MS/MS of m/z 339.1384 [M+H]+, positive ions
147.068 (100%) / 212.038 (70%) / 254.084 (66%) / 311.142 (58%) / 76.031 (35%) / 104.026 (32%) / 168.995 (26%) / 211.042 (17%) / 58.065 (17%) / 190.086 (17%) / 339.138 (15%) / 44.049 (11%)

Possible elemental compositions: C9H19F5N6S (-0.2 ppm), C16H22N2O4S (+3.2 ppm), C8H18F4N6O4 (-4.3 ppm); 33 CHNOPSFCl formulas within 5 ppm. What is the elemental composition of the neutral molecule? C16H22N2O4S. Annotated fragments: 311.142 C15H23N2O3S+; 254.084 C12H16NO3S+; 212.038 C9H10NO3S+; 211.042 C10H11O3S+; 168.995 C7H5O3S+; 147.068 C9H9NO+; 104.026 C7H4O+; 76.031 C6H4+. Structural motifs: amide; lactam; sulfone; benzene ring; piperazine. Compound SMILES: CC(C)S(=O)(=O)c1cccc(C(=O)N2CCNC(=O)C2(C)C)c1. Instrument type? Orbitrap ID-X, MSn scans merged into one pseudo-MS2. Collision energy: merged NCE 20/30/40/60.
